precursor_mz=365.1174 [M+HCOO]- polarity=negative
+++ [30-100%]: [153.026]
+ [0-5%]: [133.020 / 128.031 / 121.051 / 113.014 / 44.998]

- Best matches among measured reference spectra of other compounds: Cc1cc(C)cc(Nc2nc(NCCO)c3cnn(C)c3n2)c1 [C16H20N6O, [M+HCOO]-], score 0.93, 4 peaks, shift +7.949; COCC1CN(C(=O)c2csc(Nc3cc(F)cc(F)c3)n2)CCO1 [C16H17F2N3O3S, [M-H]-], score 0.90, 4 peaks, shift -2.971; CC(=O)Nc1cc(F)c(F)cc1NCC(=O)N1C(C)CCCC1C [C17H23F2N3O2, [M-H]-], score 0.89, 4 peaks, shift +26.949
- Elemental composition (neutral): C14H14F2N6O
- Detected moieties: alcohol, aniline nitrogen, benzene ring, pyrazole, pyrimidine, aryl fluoride
- Write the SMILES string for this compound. Cn1ncc2c(NCCO)nc(Nc3ccc(F)c(F)c3)nc21
- Structure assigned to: 2-((6-((3,4-difluorophenyl)amino)-1-methyl-1H-pyrazolo[3,4-d]pyrimidin-4-yl)amino)ethanol
- Instrument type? Orbitrap ID-X
- Which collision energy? 60% (normalized)
